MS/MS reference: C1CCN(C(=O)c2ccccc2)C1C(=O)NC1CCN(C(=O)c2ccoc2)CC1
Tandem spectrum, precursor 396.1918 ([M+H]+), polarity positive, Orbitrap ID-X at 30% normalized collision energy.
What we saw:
174.091;100 C11H12NO+|105.033;43 C7H5O+|202.086;14 C12H12NO2+|70.065;2 C4H8N+
